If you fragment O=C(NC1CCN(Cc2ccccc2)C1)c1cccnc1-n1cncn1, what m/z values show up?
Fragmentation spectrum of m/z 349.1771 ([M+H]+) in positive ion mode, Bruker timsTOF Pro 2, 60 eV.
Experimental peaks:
173.046 179 C8H5N4O+
146.035 106
145.051 25 C7H5N4+
119.025 24 C6H3N2O+
118.041 32
91.055 999 C7H7+
90.034 32 C6H4N+
65.039 51 C5H5+
CCS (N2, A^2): 180.5
